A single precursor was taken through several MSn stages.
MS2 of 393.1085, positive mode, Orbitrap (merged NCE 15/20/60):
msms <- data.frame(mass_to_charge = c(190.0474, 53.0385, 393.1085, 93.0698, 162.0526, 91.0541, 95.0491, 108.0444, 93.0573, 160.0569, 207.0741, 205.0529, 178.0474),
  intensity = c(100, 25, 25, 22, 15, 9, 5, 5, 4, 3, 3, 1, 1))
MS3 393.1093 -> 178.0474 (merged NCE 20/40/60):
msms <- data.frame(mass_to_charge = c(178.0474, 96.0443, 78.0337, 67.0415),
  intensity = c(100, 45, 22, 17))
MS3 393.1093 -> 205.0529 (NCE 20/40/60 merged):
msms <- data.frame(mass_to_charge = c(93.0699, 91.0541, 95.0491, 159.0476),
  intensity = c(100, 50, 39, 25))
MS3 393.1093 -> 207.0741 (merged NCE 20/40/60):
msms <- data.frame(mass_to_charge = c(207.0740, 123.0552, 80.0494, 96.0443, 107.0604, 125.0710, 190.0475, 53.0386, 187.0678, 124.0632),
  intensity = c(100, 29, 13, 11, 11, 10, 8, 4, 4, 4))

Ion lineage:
C16H20F3N2O4S+ -(C9H13NO3S)-> C7H7F3NO+
C16H20F3N2O4S+ -(C8H10O3S)-> C8H10F3N2O+
Which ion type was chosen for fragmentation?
[M+H]+
Which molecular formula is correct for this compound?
C16H19F3N2O4S
Give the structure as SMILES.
O=C(NCc1ccc(OCC(F)(F)F)nc1)C1CC12CCS(=O)(=O)CC2
